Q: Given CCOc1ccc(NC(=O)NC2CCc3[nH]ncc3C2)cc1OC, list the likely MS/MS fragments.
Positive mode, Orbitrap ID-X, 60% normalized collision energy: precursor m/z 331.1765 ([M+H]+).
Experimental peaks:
80.0491(18%) [C5H6N+]|81.0570(4%) [C5H7N+]|94.0648(25%) [C6H8N+]|95.0489(5%) [C6H7O+]|108.0441(30%) [C6H6NO+]|121.0757(100%) [C7H9N2+]|138.0548(8%) [C7H8NO2+]|138.1023(4%) [C7H12N3+]
